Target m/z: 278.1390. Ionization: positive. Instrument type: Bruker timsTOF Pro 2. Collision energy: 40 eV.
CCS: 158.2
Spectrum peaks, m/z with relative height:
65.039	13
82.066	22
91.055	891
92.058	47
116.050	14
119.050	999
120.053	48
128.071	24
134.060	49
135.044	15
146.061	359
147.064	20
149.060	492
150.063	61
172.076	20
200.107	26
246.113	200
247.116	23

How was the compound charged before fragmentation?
[M+H]+
neutral_monoisotopic_mass:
277.1314
Give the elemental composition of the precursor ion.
C15H20NO4+
Dominant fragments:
246.113 C14H16NO3+; 149.060 C9H9O2+; 146.061 C9H8NO+; 134.060 C8H8NO+; 119.050 C8H7O+; 91.055 C7H7+
Calculated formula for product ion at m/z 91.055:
C7H7+
Neutral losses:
CH4O (methanol) to 246.113
Is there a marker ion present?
91.055 = benzyl/tropylium
From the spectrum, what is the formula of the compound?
C15H19NO4
Rings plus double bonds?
7
Substructure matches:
carboxylic acid, amide, methoxy, benzene ring, piperidine
Translate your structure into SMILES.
O(C)Cc1ccccc1C(=O)N1CCCC(C(=O)O)C1
